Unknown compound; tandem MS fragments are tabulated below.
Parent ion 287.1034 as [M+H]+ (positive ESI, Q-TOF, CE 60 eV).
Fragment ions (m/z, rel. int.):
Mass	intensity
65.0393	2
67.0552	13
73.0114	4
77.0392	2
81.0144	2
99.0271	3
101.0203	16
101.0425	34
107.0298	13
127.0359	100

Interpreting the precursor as [M+H]+ gives M = 287.1034 - 1.0073, i.e. 286.0961 Da.
formula_candidates=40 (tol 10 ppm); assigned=C13H16F2N2OS; error=+3.4 ppm; rdbe=6
Annotated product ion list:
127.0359 C7H5F2+, loss of C6H12N2OS
101.0425 C5H9S+, loss of C8H8F2N2O
73.0114 C3H5S+, loss of C10H12F2N2O
67.0552 C5H7+, loss of C8H10F2N2OS
Substructure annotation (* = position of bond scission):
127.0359 *Cc1cc(F)ccc1F
101.0425 *C1CCSCC1
Formula C13H16F2N2OS - structure O=C(NCc1cc(F)ccc1F)NC1CCSCC1.
